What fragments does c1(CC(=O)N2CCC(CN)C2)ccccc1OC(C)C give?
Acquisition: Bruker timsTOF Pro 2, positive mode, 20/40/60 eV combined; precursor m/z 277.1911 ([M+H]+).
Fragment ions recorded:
- > 30 %: 84.0816 [C5H10N+],101.1079 [C5H13N2+],107.0499 [C7H7O+],217.1341 [C13H17N2O+]
- 5–30 %: 77.0394 [C6H5+],79.0552 [C6H7+],135.0446 [C8H7O2+],235.1449 [C13H19N2O2+],277.1923 [C16H25N2O2+]
- ≤ 5 %: 82.0659 [C5H8N+],149.0964 [C10H13O+],200.1076 [C13H14NO+]
